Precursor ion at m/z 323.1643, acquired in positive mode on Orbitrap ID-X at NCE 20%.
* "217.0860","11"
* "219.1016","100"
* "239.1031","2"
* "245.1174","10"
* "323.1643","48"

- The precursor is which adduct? [M+H]+
- Neutral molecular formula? C21H22O3
- Translate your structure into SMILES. O=C1CCCC2=C1C(CCc1ccccc1)C1=C(CCCC1=O)O2
